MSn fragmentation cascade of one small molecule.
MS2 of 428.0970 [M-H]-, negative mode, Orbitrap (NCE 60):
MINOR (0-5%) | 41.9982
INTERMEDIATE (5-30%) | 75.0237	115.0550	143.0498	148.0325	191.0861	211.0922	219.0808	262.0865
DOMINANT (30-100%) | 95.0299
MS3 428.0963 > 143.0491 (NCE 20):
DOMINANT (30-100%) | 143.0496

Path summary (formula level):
C22H19FNO5S- -(C12H12FNO4S)-> C10H7O-
What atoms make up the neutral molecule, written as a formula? C22H20FNO5S. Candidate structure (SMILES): Cc1ccc(C(O)=C2C(=O)C(=O)N(C3CCS(=O)(=O)C3)C2c2ccccc2F)cc1.
